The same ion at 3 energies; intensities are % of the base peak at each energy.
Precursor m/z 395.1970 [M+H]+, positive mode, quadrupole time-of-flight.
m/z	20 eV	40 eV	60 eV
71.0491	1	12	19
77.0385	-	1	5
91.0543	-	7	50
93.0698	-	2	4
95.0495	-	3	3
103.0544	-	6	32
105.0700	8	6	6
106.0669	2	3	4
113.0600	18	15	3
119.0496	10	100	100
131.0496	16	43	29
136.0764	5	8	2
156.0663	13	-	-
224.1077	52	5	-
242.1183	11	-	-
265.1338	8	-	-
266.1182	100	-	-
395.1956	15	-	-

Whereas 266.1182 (C17H16NO2+) is the most intense fragment under gentle conditions, 119.0496 (C8H7O+) prevails under harsh ones.
FRAGMENTS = 266.1182 C17H16NO2+; 242.1183 C15H16NO2+; 224.1077 C15H14NO+; 156.0663 C7H10NO3+; 131.0496 C9H7O+; 119.0496 C8H7O+; 113.0600 C6H9O2+; 103.0544 C8H7+
FORMULA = C23H26N2O4
SMILES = Cc1ccc(C(=O)NC(CC(=O)NC2(CC(=O)O)CCC2)c2ccccc2)cc1
